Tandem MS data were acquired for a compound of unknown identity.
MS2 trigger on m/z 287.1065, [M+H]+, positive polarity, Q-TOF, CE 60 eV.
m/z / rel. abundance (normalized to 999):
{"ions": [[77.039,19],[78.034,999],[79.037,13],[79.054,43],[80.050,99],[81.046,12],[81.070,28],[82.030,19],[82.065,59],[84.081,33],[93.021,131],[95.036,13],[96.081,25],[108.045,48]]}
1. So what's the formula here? C12H18N2O4S
2. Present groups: alcohol; methoxy; sulfonamide; pyridine; pyrrolidine
3. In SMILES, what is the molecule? COc1ncccc1S(=O)(=O)N1CCCC1(C)CO
4. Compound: {1-[(2-methoxypyridin-3-yl)sulfonyl]-2-methylpyrrolidin-2-yl}methanol
